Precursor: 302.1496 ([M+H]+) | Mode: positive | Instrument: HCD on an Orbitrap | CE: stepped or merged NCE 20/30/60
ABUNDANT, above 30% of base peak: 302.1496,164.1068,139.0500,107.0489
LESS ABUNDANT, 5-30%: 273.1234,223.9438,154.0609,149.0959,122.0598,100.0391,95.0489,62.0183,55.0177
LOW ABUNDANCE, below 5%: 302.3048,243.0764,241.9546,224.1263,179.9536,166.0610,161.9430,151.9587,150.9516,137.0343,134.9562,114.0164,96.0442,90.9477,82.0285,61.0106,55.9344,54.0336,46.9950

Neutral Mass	301.1426
Formula	C16H19N3O3
Fragments	164.1068 C10H14NO+; 149.0959 C10H13O+; 139.0500 C6H7N2O2+; 122.0598 C7H8NO+; 107.0489 C7H7O+
Smiles	O=C(NCc1ccc(OCCC)cc1)c1cnc(OC)nc1
Name	2-METHOXY-N-[(4-PROPOXYPHENYL)METHYL]PYRIMIDINE-5-CARBOXAMIDE
